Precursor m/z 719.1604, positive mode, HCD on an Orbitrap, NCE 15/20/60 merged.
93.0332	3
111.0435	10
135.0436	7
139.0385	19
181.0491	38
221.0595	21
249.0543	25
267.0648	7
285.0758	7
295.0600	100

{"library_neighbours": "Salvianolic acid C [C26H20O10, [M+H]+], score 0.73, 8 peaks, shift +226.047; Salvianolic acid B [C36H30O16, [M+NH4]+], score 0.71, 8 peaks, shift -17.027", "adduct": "[M+H]+", "formula": "C36H30O16", "class": "Lignans, neolignans and related compounds / Aryltetralin lignans", "smiles": "O=C(O)C(Cc1ccc(O)c(O)c1)OC(=O)C1=Cc2cc(O)c(O)cc2C(c2ccc(O)c(O)c2)C1C(=O)OC(Cc1ccc(O)c(O)c1)C(=O)O", "name": "Rabdosiin"}
